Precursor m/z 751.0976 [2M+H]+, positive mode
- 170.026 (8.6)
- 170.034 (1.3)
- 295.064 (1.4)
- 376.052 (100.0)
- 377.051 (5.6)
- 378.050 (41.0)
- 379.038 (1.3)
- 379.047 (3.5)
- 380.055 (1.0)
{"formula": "C17H14ClN3O3S", "instrument": "Bruker timsTOF Pro 2", "collision_energy": "40 eV", "ccs": "239.6"}
